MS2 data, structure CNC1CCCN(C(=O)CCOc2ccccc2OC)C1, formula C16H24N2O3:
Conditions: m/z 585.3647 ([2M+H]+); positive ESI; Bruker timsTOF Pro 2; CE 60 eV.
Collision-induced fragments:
84.0814 | 100 / 115.1244 | 11 / 138.0924 | 34 / 139.1244 | 10 / 151.1233 | 25 / 169.1336 | 54 / 179.0732 | 31 / 208.0982 | 19 / 262.1464 | 34 / 293.1866 | 90
CCS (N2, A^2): 228.2
